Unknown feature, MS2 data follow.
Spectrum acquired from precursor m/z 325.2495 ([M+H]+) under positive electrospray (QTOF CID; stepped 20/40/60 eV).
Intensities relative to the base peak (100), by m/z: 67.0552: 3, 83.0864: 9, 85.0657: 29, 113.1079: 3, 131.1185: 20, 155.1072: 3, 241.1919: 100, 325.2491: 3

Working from [M+H]+: M = 325.2495 - 1.0073 = 324.2422 Da.
Within 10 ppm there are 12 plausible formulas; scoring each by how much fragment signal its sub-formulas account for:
C11H32N8OS +0.8 ppm, 74%
C18H32N2O3 +2.9 ppm, 76%
C12H33N6O2P +6.1 ppm, 74%
C11H29FN8O2 +7.6 ppm, 14%
C18H32N2O3 is favoured by the fragmentation data (+2.9 ppm; RDBE 4).
Explained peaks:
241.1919 C13H25N2O2+, loss of C5H8O
131.1185 C6H15N2O+, loss of C12H18O2
113.1079 C6H13N2+, loss of C12H20O3
85.0657 C5H9O+, loss of C13H24N2O2
83.0864 C6H11+, loss of C12H22N2O3
Portions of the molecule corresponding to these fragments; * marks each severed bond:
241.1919 *OCCN1CCN(C(=O)C2CCCCC2)CC1
131.1185 *OCCN1CCN(*)CC1
113.1079 *CCN1CCN(*)CC1
85.0657 *C1CCCCO1
Conclusion: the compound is O=C(C1CCCCC1)N1CCN(CCOC2CCCCO2)CC1, formula C18H32N2O3.
